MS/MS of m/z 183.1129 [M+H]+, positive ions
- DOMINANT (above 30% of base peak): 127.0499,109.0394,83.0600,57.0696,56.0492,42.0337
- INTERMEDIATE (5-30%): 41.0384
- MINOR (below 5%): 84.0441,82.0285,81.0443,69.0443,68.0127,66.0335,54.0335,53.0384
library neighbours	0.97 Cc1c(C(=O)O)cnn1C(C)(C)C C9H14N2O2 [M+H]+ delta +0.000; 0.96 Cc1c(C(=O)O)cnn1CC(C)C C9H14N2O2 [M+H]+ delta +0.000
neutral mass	182.1055
formula	C9H14N2O2
smiles	Cc1nn(C(C)(C)C)cc1C(=O)O
instrument	Orbitrap ID-X
collision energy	NCE 60
